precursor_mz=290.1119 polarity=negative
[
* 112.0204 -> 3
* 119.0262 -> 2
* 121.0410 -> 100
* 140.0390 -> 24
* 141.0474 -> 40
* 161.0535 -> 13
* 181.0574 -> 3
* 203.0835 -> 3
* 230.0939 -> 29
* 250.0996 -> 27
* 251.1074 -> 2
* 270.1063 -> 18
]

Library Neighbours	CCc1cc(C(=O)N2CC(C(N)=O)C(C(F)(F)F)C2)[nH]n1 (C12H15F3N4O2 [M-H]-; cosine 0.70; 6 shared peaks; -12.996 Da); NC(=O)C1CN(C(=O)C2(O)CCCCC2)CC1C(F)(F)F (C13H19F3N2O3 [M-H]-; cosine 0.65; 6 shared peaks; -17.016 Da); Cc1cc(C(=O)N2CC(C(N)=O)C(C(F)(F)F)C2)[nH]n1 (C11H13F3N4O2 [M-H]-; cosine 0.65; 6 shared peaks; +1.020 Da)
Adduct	[M-H]-
Neutral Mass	291.1195
Formula	C12H16F3N3O2
Fragments	250.0996 C12H13FN3O2-; 230.0939 C12H12N3O2-; 141.0474 C6H6FN2O-; 140.0390 C6H5FN2O-; 121.0410 C6H5N2O-
Smiles	Cc1noc(C)c1CNC(=O)C1CNCC1C(F)(F)F
Instrument	Bruker timsTOF Pro 2
Collision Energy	20 eV
Ccs	160.9
